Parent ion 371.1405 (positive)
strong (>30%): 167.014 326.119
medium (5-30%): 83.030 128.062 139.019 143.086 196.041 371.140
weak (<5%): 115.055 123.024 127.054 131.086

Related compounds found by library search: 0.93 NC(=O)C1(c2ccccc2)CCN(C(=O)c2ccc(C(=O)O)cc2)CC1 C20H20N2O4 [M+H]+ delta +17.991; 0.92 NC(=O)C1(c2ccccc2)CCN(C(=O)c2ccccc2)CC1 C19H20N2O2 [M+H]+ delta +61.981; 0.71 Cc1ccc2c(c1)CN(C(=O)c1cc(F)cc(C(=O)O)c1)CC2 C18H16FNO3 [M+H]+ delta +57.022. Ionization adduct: [M+H]+. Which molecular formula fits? C20H19FN2O4. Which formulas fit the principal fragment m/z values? 326.119 C19H17FNO3+; 196.041 C9H7FNO3+; 167.014 C8H4FO3+; 143.086 C11H11+; 128.062 C10H8+. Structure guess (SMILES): c1(F)cc(C(=O)O)ccc1C(=O)N1CCC(C(N)=O)(c2ccccc2)CC1. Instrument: Bruker timsTOF Pro 2. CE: stepped 20/40/60 eV. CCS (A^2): 188.1.
